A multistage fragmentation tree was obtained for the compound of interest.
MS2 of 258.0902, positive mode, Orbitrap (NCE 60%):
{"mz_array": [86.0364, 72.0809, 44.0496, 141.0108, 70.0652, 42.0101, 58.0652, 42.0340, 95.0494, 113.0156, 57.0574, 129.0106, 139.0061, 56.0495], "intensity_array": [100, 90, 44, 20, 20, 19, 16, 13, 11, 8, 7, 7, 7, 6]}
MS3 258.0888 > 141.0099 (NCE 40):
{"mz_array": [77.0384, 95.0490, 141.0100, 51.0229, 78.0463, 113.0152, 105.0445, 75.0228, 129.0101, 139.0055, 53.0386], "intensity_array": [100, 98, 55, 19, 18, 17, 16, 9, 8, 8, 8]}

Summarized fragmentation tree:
C12H17ClNO3+ -(C5H11NO2)-> C7H6ClO+
How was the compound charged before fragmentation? [M+H]+. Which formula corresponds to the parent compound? C12H16ClNO3. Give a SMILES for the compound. CN(C)CCOC(=O)COc1ccc(Cl)cc1. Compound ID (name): meclofenoxate.
